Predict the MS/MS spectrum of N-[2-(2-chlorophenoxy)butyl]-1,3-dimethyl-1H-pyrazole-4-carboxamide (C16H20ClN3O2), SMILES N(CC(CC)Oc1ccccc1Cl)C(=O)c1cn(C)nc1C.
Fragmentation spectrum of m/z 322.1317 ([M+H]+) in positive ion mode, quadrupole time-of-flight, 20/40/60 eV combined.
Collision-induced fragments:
82.029,"4" 96.069,"5"[C5H8N2+] 97.076,"4"[C5H9N2+] 123.056,"100"[C6H7N2O+] 194.129,"11"[C10H16N3O+] 322.132,"23"[C16H21ClN3O2+]
CCS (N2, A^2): 177.0
